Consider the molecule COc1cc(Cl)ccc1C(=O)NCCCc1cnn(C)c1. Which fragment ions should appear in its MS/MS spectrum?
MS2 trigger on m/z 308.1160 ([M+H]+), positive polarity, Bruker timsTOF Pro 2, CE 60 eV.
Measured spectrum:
<mass_to_charge>75.0238 77.0394 95.0612 111.0002 125.9872 153.9820 169.0056</mass_to_charge>
<relInt>0.11 0.12 0.10 0.63 1.00 0.16 0.45</relInt>
<label>"C6H3+" "C6H5+" "C5H7N2+" "C6H4Cl+" "" "" "C8H6ClO2+"</label>
